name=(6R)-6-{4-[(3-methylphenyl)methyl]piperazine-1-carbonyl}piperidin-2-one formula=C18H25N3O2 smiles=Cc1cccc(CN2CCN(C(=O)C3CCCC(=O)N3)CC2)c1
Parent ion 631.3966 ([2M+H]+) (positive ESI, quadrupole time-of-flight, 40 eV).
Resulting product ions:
105.070 0.22 C8H9+
191.156 0.03 C12H19N2+
202.123 0.08 C13H16NO+
316.202 1.00 C18H26N3O2+
